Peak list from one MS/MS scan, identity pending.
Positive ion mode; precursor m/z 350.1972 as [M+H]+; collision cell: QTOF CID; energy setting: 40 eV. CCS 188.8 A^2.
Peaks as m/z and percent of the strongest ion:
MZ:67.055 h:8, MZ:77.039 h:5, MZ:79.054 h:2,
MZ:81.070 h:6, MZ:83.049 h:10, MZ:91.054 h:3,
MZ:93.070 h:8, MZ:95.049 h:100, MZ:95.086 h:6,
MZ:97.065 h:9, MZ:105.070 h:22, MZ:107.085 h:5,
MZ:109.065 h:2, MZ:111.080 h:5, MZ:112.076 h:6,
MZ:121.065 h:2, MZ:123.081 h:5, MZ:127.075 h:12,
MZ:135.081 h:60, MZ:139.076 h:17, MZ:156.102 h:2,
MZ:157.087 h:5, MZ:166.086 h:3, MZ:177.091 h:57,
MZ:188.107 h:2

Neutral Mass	349.1889
Precursor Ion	C19H28NO5+
Fragments	177.091 C11H13O2+, 139.076 C8H11O2+, 135.081 C9H11O+, 127.075 C7H11O2+, 105.070 C8H9+, 97.065 C6H9O+, 95.049 C6H7O+, 83.049 C5H7O+
Formula	C19H27NO5
Rdbe	7
Groups	carboxylic acid, amide, benzene ring
Smiles	Cc1cccc(OCCC(=O)NCC(C(=O)O)C2CCOCC2)c1C
